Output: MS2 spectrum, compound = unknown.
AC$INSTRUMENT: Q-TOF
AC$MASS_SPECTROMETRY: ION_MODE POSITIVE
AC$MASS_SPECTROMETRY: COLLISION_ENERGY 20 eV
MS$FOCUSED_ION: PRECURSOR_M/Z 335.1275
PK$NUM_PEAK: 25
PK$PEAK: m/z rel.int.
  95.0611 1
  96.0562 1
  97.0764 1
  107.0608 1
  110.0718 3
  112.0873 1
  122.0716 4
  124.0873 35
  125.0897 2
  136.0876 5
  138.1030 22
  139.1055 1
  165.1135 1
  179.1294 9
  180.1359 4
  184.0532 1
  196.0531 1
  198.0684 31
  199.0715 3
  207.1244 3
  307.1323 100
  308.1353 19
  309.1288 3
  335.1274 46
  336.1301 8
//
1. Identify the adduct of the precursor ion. [M+H]+
2. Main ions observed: 307.1323 C15H20ClN4O+; 198.0684 C10H13ClNO+; 179.1294 C9H15N4+; 138.1030 C7H12N3+; 124.0873 C6H10N3+
3. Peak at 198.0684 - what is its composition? C10H13ClNO+
4. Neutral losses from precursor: CO (carbon monoxide) to 307.1323
5. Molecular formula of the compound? C16H19ClN4O2
6. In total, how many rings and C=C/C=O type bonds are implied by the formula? 9
7. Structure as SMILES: Cn1cc(N2CCN(CCOc3ccc(Cl)cc3)CC2=O)cn1
